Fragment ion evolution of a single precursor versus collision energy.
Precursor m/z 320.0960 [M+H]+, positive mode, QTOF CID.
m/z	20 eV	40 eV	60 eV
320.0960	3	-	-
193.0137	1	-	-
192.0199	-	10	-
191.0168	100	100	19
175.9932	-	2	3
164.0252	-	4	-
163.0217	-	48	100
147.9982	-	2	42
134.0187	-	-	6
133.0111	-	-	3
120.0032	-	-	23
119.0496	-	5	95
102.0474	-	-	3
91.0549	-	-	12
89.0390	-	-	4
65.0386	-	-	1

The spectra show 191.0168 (C10H7O2S+) as the strongest signal at low energy, with 163.0217 (C9H7OS+) taking its place at high energy.
Question: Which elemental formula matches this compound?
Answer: C16H17NO4S
Question: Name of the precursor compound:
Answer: 3-cyclopropyl-2-[(6-methoxy-1-benzothiophen-2-yl)formamido]propanoic acid
Question: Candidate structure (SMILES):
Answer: COc1ccc2cc(C(=O)NC(CC3CC3)C(=O)O)sc2c1
